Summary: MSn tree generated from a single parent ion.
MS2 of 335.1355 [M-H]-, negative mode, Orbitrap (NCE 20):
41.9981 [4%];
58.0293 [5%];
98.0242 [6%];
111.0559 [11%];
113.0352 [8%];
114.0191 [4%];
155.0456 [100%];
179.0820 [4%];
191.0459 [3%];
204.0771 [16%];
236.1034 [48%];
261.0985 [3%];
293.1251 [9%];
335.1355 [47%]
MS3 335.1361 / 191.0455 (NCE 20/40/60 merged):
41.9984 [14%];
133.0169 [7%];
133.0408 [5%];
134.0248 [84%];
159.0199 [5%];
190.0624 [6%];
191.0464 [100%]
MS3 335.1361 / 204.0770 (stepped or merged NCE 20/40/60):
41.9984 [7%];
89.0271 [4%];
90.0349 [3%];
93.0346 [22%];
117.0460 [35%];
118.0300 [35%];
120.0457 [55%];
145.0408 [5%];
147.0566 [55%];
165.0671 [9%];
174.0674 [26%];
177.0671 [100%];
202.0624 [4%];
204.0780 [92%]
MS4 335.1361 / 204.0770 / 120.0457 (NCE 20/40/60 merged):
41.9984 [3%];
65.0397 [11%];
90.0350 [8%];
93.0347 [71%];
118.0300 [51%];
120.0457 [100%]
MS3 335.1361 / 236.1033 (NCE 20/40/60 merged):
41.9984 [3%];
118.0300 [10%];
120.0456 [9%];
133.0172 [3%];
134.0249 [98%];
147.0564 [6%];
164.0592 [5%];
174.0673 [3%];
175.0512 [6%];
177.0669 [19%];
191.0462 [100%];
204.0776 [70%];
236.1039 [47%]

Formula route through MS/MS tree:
C15H19N4O5-, minus C6H12N2O2 gives C9H7N2O3-
C15H19N4O5-, minus C5H9NO3 gives C10H10N3O2-, minus C3H4N2O gives C7H6NO-
C15H19N4O5-, minus C4H5NO2 gives C11H14N3O3-
Formula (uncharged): C15H20N4O5
Proposed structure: CNC(=O)c1ccc(OC)c(NC(=O)CNC(=O)CNC(C)=O)c1
